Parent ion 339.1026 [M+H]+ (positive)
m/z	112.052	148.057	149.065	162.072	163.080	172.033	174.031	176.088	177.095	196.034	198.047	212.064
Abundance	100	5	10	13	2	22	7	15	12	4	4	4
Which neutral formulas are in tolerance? C15H16ClFN4O2 (+2.2 ppm), C10H18F4N2O4S (+8.8 ppm), C13H18N6OS2 (-9.0 ppm), C15H21F3OS2 (-9.7 ppm); 92 CHNOPSFCl formulas within 10 ppm
Formula: C15H16ClFN4O2
What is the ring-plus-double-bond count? 9
Key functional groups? amide, benzene ring, aryl fluoride, aryl chloride
Structural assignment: n1cn(C)c(=O)n1CC(=O)N1CCCc2c(C)c(F)cc(Cl)c21
MS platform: Bruker timsTOF Pro 2
Which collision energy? 60 eV
Collision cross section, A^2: 172.2
